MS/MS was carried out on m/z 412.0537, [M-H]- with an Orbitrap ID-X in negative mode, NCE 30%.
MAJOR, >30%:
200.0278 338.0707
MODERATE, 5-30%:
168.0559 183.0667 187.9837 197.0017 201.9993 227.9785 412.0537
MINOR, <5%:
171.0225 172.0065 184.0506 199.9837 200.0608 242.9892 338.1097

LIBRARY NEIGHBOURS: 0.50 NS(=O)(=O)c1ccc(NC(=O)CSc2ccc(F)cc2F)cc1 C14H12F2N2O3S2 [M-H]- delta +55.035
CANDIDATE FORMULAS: C10H25ClN3O6PS2 (-0.3 ppm), C18H15N5O3S2 (-1.6 ppm), C17H15Cl2F2N5O (-2.9 ppm), C13H10F3N9O2S (-5.0 ppm); 123 CHNOPSFCl formulas within 5 ppm
FORMULA: C18H15N5O3S2
SMILES: NS(=O)(=O)c1ccc(NC(=O)CSc2nnc3ccc4ccccc4n23)cc1
